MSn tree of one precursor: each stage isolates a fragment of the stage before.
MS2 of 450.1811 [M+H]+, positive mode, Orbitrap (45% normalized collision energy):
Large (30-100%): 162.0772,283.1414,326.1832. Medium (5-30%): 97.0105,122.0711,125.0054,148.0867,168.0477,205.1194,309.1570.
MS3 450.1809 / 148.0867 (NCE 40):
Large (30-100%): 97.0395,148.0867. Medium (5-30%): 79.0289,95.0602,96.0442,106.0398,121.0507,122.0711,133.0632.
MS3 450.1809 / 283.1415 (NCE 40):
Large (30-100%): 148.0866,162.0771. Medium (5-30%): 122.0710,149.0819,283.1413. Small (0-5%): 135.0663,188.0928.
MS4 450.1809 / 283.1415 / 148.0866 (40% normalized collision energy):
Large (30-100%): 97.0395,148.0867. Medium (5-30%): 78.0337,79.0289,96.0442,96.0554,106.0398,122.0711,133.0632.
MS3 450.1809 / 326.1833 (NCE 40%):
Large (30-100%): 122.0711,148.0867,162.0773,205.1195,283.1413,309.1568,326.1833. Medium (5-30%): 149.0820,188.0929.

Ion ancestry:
C21H24N9OS+, minus C13H14N6OS gives C8H10N3+
C21H24N9OS+, minus C8H9NOS gives C13H15N8+, minus C5H5N5 gives C8H10N3+
C21H24N9OS+, minus C6H4OS gives C15H20N9+
Formula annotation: C21H23N9OS
Propose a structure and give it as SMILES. O=C(Cc1cccs1)NCCn1ncc2c(N3CCN(c4ncccn4)CC3)ncnc21
